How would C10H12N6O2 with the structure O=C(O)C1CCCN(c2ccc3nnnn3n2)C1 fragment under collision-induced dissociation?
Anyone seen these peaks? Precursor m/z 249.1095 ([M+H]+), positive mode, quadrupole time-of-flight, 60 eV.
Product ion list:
strong (>30%): 65.0390 [C5H5+] 68.0507 [C4H6N+] 77.0393 [C6H5+] 78.0347 80.0498 [C5H6N+] 84.0803 [C5H10N+] 94.0410 95.0476 [C6H7O+] 118.0665 119.0609 166.0871
medium (5-30%): 92.0475
Ion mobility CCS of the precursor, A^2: 154.1
